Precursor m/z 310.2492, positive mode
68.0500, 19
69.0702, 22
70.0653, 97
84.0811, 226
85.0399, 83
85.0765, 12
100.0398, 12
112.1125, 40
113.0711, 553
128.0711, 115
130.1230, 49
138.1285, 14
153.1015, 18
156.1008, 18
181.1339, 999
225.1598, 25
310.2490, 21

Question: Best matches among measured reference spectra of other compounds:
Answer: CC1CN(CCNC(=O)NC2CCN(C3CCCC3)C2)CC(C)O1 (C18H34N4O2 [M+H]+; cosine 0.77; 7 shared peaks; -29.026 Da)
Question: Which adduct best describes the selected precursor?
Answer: [M+H]+
Question: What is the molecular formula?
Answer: C17H31N3O2
Question: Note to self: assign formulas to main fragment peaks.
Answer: 181.1339 C10H17N2O+, 130.1230 C7H16NO+, 128.0711 C6H10NO2+, 113.0711 C5H9N2O+, 112.1125 C7H14N+, 85.0399 C3H5N2O+, 84.0811 C5H10N+, 70.0653 C4H8N+
Question: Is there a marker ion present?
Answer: 84.0811 = tetrahydropyridinium (piperidine type); 70.0653 = pyrrolinium (proline/pyrrolidine immonium)
Question: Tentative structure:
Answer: N(C(=O)N1CCC(OCC)CC1)C1CCN(C2CCCC2)C1
Question: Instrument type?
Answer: Bruker timsTOF Pro 2
Question: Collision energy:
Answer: 40 eV
Question: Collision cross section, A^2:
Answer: 181.4
